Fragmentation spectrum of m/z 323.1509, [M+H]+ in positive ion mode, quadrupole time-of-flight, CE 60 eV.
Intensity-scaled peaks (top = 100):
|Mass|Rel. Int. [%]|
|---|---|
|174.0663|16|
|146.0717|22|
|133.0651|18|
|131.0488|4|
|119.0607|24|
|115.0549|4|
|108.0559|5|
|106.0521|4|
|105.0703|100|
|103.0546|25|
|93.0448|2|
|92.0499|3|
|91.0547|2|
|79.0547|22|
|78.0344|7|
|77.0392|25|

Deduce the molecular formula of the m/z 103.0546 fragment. C8H7+
Which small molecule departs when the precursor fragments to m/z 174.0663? C9H11NO
Diagnostic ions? 91.0547 = benzyl/tropylium; 77.0392 = phenyl
So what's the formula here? C18H18N4O2
Enter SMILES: Cc1cc2ncc(C(=O)NC3CCOc4ccccc43)c(C)n2n1
Can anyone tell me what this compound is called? N-(3,4-dihydro-2H-1-benzopyran-4-yl)-2,7-dimethylpyrazolo[1,5-a]pyrimidine-6-carboxamide
